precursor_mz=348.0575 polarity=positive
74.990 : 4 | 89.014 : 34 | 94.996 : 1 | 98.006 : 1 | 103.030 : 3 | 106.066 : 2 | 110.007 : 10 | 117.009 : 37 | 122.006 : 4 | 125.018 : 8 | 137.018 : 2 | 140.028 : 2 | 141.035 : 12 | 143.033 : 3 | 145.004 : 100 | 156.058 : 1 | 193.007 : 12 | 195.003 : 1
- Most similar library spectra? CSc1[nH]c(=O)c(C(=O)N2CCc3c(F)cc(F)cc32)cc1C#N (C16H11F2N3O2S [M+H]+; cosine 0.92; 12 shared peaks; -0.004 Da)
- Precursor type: [M+H]+
- Formula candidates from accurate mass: C16H14ClN3O2S (+2.0 ppm), C22H9N3S (-4.3 ppm), C10H15F2NO8S (+4.6 ppm), C10H16ClF2N3O4S (-4.6 ppm); 108 CHNOPSFCl formulas within 10 ppm
- Anyone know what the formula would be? C16H14ClN3O2S
- Determine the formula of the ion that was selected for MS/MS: C16H15ClN3O2S+
- What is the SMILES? CSc1[nH]c(=O)c(C(=O)N(C)c2ccc(C)c(Cl)c2)cc1C#N
- Which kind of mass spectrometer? Bruker timsTOF Pro 2
- Energy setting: 60 eV
- CCS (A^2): 176.2
